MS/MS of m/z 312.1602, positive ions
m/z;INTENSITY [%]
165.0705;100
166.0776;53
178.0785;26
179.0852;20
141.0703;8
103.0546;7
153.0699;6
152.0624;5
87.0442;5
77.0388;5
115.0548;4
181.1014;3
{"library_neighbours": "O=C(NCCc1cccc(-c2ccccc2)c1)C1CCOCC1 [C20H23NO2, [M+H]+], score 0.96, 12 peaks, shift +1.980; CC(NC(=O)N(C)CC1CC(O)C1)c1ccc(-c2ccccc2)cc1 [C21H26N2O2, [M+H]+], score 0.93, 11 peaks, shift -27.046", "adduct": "[M+H]+", "formula": "C19H21NO3", "precursor_ion": "C19H22NO3+", "fragments": "179.0852 C14H11+, 178.0785 C14H10+, 166.0776 C13H10+, 165.0705 C13H9+, 103.0546 C8H7+", "smiles": "O=C(NCCc1cccc(-c2ccccc2)c1)C1COCCO1", "name": "N-(2-{[1,1'-biphenyl]-3-yl}ethyl)-1,4-dioxane-2-carboxamide", "instrument": "Bruker timsTOF Pro 2", "collision_energy": "60 eV", "ccs": "174.0"}
